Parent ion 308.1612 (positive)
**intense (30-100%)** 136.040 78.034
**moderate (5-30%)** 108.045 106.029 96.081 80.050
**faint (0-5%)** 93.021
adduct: [M+H]+
formula: C15H21N3O4
fragments: 136.040 C7H6NO2+; 80.050 C5H6N+; 78.034 C5H4N+
rdbe: 7
smiles: CNC(=O)CC1(O)CCCN(C(=O)c2cccnc2OC)C1
instrument: Bruker timsTOF Pro 2
collision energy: 60 eV
ccs: 167.0
